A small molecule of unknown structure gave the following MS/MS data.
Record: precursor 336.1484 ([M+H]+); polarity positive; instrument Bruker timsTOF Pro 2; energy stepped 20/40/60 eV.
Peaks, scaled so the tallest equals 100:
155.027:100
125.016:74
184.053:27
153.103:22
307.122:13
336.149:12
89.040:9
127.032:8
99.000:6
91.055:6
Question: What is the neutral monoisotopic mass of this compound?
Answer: 335.1401
Question: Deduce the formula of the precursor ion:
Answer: C17H23ClN3O2+
Question: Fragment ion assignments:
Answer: 307.122 C16H20ClN2O2+, 184.053 C9H11ClNO+, 155.027 C8H8ClO+, 153.103 C8H13N2O+, 127.032 C7H8Cl+, 125.016 C7H6Cl+, 99.000 C5H4Cl+, 89.040 C7H5+
Question: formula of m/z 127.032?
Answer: C7H8Cl+
Question: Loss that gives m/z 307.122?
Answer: CH3N
Question: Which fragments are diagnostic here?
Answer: 125.016 = chlorobenzyl, 91.055 = benzyl/tropylium
Question: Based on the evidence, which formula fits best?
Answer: C17H22ClN3O2
Question: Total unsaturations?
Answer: 8
Question: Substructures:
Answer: methoxy, secondary amine, benzene ring, pyrazole, aryl chloride
Question: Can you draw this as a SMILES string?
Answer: n1ccc(C2OCCC2CNCc2c(Cl)cccc2OC)n1C
